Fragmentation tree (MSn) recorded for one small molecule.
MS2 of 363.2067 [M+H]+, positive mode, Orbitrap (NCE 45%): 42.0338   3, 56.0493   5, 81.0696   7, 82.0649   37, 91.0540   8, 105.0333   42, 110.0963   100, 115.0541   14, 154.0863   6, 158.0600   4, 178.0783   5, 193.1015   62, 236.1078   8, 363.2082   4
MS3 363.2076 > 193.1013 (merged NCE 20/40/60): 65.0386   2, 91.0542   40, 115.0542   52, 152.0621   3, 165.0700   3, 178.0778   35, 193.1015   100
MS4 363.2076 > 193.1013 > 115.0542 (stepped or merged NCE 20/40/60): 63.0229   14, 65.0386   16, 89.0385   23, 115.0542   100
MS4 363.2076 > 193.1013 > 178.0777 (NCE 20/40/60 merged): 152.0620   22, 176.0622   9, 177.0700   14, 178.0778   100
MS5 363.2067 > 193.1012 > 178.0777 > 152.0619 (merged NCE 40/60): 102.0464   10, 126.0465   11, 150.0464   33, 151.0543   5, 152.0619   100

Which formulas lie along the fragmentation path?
C23H27N2O2+ -(C8H14N2O2)-> C15H13+ -(C6H6)-> C9H7+
C23H27N2O2+ -(C8H14N2O2)-> C15H13+ -(CH3)-> C14H10+ -(C2H2)-> C12H8+
formula: C23H26N2O2
smiles: O=C(OC1CN2CCC1CC2)N1CCc2ccccc2C1c1ccccc1
name: Solifenacin
